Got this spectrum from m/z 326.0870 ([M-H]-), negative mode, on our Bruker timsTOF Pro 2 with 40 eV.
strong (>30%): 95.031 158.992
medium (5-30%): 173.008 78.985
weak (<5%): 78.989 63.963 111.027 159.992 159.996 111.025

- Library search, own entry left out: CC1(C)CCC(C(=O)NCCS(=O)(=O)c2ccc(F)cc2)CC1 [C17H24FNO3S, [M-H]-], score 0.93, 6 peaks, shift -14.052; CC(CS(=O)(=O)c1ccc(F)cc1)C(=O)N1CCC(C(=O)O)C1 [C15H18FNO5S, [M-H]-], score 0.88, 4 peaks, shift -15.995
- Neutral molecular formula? C15H18FNO4S
- Major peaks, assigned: 173.008 C7H6FO2S-, 158.992 C6H4FO2S-, 95.031 C6H4F-, 78.985 CH3O2S-
- Key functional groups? amide; sulfone; benzene ring; aryl fluoride
- Resolved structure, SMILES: O=C(NCCS(=O)(=O)c1ccc(F)cc1)C1CC12CCOC2
